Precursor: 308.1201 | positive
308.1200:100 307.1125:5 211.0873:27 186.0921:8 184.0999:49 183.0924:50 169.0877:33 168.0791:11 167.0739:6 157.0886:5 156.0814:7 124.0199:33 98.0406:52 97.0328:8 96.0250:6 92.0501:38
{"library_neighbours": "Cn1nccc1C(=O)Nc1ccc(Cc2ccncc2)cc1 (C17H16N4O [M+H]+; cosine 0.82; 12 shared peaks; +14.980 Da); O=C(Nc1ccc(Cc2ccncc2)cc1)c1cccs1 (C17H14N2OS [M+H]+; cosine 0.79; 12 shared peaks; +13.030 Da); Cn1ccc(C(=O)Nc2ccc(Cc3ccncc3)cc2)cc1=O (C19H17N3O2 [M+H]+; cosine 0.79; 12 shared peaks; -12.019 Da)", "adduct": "[M+H]+", "formula": "C18H14FN3O", "fragments": "184.0999 C12H12N2+; 124.0199 C6H3FNO+; 98.0406 C5H5FN+", "smiles": "O=C(Nc1ccc(Cc2ccncc2)cc1)c1ccncc1F", "instrument": "Bruker timsTOF Pro 2", "collision_energy": "40 eV", "ccs": "184.3"}
